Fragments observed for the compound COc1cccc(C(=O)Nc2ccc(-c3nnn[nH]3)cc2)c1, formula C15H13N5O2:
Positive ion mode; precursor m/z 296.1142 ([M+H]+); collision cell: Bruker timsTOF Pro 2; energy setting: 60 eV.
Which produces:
77.039, 1.000 = C6H5+ / 90.034, 0.056 = C6H4N+ / 92.026, 0.512 / 105.044, 0.063 / 107.049, 0.539 = C7H7O+ / 117.046, 0.047 / 132.056, 0.095 / 135.044, 0.218 = C8H7O2+
Collision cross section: 175.0
